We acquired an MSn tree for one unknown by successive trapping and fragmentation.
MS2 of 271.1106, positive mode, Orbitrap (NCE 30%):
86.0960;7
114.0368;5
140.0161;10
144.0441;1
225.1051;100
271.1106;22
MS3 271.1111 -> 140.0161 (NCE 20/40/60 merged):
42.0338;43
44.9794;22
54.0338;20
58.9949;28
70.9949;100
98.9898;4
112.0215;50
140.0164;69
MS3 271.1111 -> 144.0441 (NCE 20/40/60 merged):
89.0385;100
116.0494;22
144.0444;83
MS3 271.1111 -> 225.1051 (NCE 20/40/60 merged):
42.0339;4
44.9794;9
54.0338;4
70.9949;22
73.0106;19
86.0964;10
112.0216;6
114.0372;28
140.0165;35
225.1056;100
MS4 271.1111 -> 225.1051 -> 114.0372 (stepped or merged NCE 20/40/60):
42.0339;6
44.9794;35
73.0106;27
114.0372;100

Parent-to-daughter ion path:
C12H19N2O3S+ -(C6H13NO2)-> C6H6NOS+
C12H19N2O3S+ -(CH2O2)-> C11H17N2OS+ -(C6H9NO)-> C5H8NS+
ADDUCT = [M+H]+
FORMULA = C12H18N2O3S
SMILES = C(=O)(O)C(NC(=O)c1sc(C)nc1C)C(C)CC
